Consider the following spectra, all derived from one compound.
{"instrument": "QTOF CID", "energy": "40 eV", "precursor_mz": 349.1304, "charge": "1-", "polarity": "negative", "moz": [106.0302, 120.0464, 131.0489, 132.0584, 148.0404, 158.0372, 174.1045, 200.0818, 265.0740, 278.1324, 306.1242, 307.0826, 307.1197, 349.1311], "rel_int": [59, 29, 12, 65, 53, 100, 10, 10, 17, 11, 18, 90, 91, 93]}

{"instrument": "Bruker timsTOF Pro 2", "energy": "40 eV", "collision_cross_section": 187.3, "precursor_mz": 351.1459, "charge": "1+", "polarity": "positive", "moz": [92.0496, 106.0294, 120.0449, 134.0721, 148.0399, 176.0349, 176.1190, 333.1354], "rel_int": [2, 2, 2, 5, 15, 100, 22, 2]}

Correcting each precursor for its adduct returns 350.1377 from 349.1304 as [M-H]-; 350.1386 from 351.1459 as [M+H]+.
Question: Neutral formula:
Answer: C19H18N4O3
Question: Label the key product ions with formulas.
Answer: from the [M-H]- precursor, 307.1197 C17H15N4O2-, 307.0826 C16H11N4O3-, 158.0372 C8H4N3O-, 132.0584 C7H6N3-, 106.0302 C6H4NO-
Question: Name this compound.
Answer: 3-oxo-N-(1-propyl-1H-1,3-benzodiazol-2-yl)-3,4-dihydro-2H-1,4-benzoxazine-7-carboxamide
Question: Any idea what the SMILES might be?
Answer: CCCn1c(NC(=O)c2ccc3c(c2)OCC(=O)N3)nc2ccccc21
